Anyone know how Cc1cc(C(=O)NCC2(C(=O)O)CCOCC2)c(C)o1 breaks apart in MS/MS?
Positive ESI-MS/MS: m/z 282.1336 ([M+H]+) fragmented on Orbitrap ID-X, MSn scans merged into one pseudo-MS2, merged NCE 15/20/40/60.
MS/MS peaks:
43.0178|0.28; 53.0385|0.12; 79.0541|0.02; 81.0333|0.13; 81.0697|0.02; 97.0647|0.06; 123.0439|1.00; 142.0861|0.12; 206.1176|0.02; 236.1282|0.14; 264.1230|0.33; 282.1339|0.07
